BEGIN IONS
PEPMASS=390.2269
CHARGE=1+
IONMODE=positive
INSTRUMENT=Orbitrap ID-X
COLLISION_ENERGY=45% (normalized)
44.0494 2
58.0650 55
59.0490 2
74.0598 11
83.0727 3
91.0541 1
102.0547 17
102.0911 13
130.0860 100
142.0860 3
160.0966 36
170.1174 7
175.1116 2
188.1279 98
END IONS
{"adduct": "[M]+", "precursor_ion": "C22H32NO5+", "fragments": "188.1279 C9H18NO3+, 170.1174 C9H16NO2+, 160.0966 C7H14NO3+, 130.0860 C6H12NO2+, 102.0911 C5H12NO+, 102.0547 C4H8NO2+, 74.0598 C3H8NO+, 58.0650 C3H8N+", "formula": "C22H32NO5+", "groups": "ester; alcohol; quaternary ammonium; benzene ring; pyrrolidine", "smiles": "CCOC(=O)C[N+]1(C)CCC(OC(=O)C(O)(c2ccccc2)C2CCCC2)C1", "name": "Sofpironium"}
